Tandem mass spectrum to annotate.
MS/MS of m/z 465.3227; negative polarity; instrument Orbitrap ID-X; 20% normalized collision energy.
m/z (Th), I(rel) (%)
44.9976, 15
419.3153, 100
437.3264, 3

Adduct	[M+HCOO]-
Formula	C26H44O4
Name	Obeticholic acid
Smiles	C(CC(=O)O)C(C)C1CCC2C3C(O)C(CC)C4CC(O)CCC4(C)C3CCC12C
